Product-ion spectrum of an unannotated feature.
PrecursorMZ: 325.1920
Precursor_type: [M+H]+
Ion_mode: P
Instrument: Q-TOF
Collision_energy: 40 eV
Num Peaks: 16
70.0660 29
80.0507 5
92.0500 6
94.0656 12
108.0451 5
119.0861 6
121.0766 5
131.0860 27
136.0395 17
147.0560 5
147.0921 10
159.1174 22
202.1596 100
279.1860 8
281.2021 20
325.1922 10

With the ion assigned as [M+H]+, the free molecule has mass 325.1920 - 1.0073 = 324.1847.
With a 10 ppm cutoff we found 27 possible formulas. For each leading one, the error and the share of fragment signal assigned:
C17H25FN2O3 -0.6 ppm, 80%
C20H24N2O2 +2.9 ppm, 88%
C15H25ClN6 +5.6 ppm, 78%
C17H28N2O2S -7.5 ppm, 78%
C13H21FN8O +7.7 ppm, 74%
The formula C20H24N2O2 best accounts for the observed fragments, at +2.9 ppm and RDBE 10.
Major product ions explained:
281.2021 C19H25N2+, loss of carbon dioxide (CO2)
202.1596 C14H20N+, loss of C6H5NO2
159.1174 C12H15+, loss of C8H10N2O2
131.0860 C10H11+, loss of C10H14N2O2
70.0660 C4H8N+, loss of C16H17NO2
Substructures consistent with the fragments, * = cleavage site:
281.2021 *c1cccnc1CN1CCC(c2cc(C)cc(C)c2)CC1
202.1596 *CN1CCC(c2cc(C)cc(C)c2)CC1
ID: Cc1cc(C)cc(C2CCN(Cc3ncccc3C(=O)O)CC2)c1  FORMULA: C20H24N2O2
